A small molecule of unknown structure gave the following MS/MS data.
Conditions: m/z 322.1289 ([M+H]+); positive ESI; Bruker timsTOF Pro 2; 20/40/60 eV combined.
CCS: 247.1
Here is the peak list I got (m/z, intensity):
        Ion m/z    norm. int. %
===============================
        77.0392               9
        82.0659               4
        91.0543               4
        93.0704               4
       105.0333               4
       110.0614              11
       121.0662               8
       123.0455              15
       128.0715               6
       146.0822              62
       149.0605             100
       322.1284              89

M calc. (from [M+H]+): 322.1289 - 1.0073 = 321.1216 Da
Elemental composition C16H19NO6 (+1.2 ppm, RDBE 8), picked from 46 formulas within 10 ppm.
Product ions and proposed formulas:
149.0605 C9H9O2+, loss of C7H11NO4
146.0822 C6H12NO3+, loss of C10H8O3
128.0715 C6H10NO2+, loss of C10H10O4
123.0455 C7H7O2+, loss of C9H13NO4
121.0662 C8H9O+, loss of C8H11NO5
110.0614 C6H8NO+, loss of C10H12O5
77.0392 C6H5+, loss of C10H15NO6; phenyl
Note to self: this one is O=C(Cc1ccc2c(c1)OCCO2)N1CCC(O)(C(=O)O)CC1, C16H19NO6.
